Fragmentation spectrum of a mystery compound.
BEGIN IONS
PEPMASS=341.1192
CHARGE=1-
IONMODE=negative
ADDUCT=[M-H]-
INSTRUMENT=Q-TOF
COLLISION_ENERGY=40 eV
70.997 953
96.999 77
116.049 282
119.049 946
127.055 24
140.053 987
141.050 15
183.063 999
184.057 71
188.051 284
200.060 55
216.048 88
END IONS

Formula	C16H18N6OS
Groups	amide, benzene ring, thiazole
Smiles	n1n[nH]c(-c2ccc(CNC(=O)c3sc(CCC)nc3C)cc2)n1
